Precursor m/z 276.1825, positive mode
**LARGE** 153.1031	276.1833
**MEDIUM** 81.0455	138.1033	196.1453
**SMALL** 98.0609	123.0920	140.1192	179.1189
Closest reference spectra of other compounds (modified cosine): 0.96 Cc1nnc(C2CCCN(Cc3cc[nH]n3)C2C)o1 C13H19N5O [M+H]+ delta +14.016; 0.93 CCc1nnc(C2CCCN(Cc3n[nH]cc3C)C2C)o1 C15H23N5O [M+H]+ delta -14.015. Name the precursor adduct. [M+H]+. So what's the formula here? C14H21N5O. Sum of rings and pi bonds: 7. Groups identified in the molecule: tertiary amine; piperidine; pyrazole. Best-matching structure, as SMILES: CCc1nnc(C2CCCN(Cc3ccn[nH]3)C2C)o1. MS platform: Bruker timsTOF Pro 2. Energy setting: stepped 20/40/60 eV. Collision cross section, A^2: 164.2.
